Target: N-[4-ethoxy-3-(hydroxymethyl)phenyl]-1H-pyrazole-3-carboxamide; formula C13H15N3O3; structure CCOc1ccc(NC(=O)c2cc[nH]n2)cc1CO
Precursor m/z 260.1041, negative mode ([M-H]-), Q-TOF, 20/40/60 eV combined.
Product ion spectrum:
75.0219	3
118.0291	2
135.0321	17
137.0489	20
231.0647	100
260.1051	13
